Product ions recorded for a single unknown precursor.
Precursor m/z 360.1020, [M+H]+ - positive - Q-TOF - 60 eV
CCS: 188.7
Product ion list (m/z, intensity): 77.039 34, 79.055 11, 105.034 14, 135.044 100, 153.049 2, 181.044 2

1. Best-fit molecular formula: C17H17N3O4S
2. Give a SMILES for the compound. O=C(Cc1csc(N2CCCC2=O)n1)NCc1ccc2c(c1)OCO2
